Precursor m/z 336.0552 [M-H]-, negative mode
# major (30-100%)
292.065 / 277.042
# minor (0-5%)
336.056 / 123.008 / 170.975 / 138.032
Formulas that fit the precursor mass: C15H15NO6S (+1.4 ppm), C10H16ClN5O4S (+3.9 ppm), C14H10F3N5S (+4.7 ppm), C15H16ClN3O2S (-8.0 ppm); 94 CHNOPSFCl formulas within 10 ppm. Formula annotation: C15H15NO6S. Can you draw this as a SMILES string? c1(OC)ccc(O)c(S(=O)(=O)Nc2cccc(CC(=O)O)c2)c1. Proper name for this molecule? 2-[3-(2-hydroxy-5-methoxybenzenesulfonamido)phenyl]acetic acid. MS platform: Bruker timsTOF Pro 2. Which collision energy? 20 eV. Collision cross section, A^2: 173.3.
